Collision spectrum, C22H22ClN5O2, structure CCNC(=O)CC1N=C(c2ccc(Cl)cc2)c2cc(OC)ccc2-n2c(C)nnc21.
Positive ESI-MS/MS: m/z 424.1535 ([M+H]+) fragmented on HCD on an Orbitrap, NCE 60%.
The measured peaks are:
strong (>30%): 337.0850 [C18H14ClN4O+] 269.0475 310.0742 [C17H13ClN3O+] 285.0791 [C16H14ClN2O+] 295.0728 [C16H12ClN4+] 311.0821
medium (5-30%): 270.0670 302.1166 [C15H17ClN5+] 268.0526 [C16H11ClNO+] 109.0505 137.0150 338.0923 242.0604 323.0678 [C17H12ClN4O+] 275.1051 201.0893
